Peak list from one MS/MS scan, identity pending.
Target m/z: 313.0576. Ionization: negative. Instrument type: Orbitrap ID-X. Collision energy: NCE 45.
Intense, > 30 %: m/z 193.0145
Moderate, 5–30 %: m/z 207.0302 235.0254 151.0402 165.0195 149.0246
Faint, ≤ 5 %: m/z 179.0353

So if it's [M-H]-, the molecule itself is 313.0576 + 1.0073 = 314.0649 Da.
Considering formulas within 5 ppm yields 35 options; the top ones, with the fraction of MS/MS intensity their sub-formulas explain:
C9H10F4N4O4 +3.4 ppm, 100%
C13H14O9 +3.5 ppm, 100%
C11H11FN4O6 -4.4 ppm, 100%
Tied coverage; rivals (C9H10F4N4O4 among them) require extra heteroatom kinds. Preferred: C13H14O9, +3.5 ppm, RDBE 7.
Working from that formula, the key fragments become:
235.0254 C11H7O6-, loss of C2H6O3
207.0302 C10H7O5-, loss of C3H6O4
193.0145 C9H5O5-, loss of C4H8O4
165.0195 C8H5O4-, loss of C5H8O5
151.0402 C8H7O3-, loss of C5H6O6
149.0246 C8H5O3-, loss of C5H8O6
Fragment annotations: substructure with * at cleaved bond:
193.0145 *C1OC(=O)c2cc(O)c(O)c(O)c2C1*
State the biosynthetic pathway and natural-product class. Shikimates and Phenylpropanoids / Coumarins / Isocoumarins
Structure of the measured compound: Norbergenin, C13H14O9, O=C1OC2C(OC(CO)C(O)C2O)c2c1cc(O)c(O)c2O.
